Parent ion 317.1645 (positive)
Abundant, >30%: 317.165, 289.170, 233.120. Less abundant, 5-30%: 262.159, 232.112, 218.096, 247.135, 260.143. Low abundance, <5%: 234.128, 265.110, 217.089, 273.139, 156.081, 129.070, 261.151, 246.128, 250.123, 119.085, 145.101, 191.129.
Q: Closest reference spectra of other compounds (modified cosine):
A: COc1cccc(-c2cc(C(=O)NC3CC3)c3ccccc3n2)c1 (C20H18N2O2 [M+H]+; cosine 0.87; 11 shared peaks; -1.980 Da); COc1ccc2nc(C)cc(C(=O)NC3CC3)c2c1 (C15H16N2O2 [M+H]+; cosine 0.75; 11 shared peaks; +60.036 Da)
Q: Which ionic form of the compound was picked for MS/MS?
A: [M+H]+
Q: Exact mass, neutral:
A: 316.1576
Q: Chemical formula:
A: C21H20N2O
Q: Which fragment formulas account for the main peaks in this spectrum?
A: 289.170 C20H21N2+, 234.128 C17H16N+, 233.120 C17H15N+, 232.112 C17H14N+, 218.096 C16H12N+
Q: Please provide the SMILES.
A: Cc1ccc(-c2cc(C(=O)NC3CC3)c3ccccc3n2)c(C)c1
Q: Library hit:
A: N-cyclopropyl-2-(2,4-dimethylphenyl)quinoline-4-carboxamide
Q: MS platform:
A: Orbitrap ID-X
Q: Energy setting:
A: stepped or merged NCE 20/45/60
